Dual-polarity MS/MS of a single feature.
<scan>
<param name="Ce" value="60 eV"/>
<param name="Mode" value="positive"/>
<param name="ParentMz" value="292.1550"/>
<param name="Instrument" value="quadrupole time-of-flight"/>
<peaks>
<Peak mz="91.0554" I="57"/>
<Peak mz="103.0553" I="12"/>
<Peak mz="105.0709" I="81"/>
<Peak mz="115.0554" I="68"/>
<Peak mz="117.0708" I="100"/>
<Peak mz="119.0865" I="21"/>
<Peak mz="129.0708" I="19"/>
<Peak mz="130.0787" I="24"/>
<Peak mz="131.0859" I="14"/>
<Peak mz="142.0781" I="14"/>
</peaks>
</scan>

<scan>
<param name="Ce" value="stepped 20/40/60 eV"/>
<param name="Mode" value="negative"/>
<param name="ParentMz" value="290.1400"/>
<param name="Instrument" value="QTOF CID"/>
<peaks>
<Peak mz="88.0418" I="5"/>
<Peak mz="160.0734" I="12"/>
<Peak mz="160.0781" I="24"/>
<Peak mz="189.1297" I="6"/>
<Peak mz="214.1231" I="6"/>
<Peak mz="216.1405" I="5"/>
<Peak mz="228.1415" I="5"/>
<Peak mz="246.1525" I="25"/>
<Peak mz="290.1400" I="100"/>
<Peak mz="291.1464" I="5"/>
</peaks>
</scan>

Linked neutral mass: 291.1477 from 292.1550 as [M+H]+; 291.1473 from 290.1400 as [M-H]-
Identify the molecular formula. C16H21NO4
Assign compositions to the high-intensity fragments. from the [M-H]- precursor, 246.1525 C15H20NO2-, 214.1231 C14H16NO-, 189.1297 C13H17O-, 160.0781 C10H10NO-, 88.0418 C3H6NO2-
In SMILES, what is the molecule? C1COCCC1(C(=O)N(C)CC(=O)O)c1ccc(C)cc1
